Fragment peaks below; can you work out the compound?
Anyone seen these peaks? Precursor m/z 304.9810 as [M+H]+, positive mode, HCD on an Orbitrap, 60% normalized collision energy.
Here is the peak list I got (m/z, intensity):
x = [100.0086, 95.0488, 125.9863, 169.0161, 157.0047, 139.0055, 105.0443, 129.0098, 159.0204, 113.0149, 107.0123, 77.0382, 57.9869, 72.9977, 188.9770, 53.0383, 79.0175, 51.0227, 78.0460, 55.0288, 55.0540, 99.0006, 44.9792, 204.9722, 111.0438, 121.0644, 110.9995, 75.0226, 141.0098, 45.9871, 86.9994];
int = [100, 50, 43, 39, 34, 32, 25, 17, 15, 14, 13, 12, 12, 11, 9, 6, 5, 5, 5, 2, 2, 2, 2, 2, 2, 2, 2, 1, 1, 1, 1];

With [M+H]+ as the ion type, we get M = 304.9810 - 1.0073 = 303.9737.
Accurate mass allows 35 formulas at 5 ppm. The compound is C10H9ClN2O3S2 (-1.9 ppm, 7 rings plus double bonds).
Key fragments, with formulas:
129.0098 C6H6ClO+, loss of C4H4N2O2S2
125.9863 C6H3ClO+, loss of C4H7N2O2S2
113.0149 C6H6Cl+, loss of C4H4N2O3S2
100.0086 C3H4N2S+, loss of C7H6ClO3S
77.0382 C6H5+, loss of C4H5ClN2O3S2; phenyl
Give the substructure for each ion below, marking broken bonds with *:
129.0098 *Oc1cc(*)ccc1Cl
125.9863 *Oc1cc(*)ccc1Cl
113.0149 *c1ccc(Cl)c(*)c1
100.0086 *Nc1nccs1
Name: 4-chloro-3-methoxy-N-(1,3-thiazol-2-yl)benzenesulfonamide; Formula: C10H9ClN2O3S2; SMILES: COc1cc(S(=O)(=O)Nc2nccs2)ccc1Cl
